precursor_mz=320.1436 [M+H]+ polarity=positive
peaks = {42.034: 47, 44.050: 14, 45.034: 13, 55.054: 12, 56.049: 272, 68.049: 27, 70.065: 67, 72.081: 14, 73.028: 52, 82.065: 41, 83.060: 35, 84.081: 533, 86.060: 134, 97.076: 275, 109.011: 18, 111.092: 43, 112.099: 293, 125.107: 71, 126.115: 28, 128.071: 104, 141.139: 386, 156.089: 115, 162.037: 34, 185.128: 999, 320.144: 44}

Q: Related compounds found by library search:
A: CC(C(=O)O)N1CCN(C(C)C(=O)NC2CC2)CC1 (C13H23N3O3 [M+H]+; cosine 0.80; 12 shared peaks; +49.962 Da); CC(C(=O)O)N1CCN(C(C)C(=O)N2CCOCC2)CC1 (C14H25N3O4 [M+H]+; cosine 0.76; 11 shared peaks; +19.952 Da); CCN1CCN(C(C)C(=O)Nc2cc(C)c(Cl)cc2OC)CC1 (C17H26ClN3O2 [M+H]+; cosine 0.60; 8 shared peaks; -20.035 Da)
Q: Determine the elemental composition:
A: C16H21N3O2S
Q: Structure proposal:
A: CC(c1nc2ccccc2s1)N1CCN(CCC(=O)O)CC1
Q: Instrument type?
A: Orbitrap ID-X, MSn scans merged into one pseudo-MS2
Q: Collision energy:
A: merged NCE 20/30/40/60
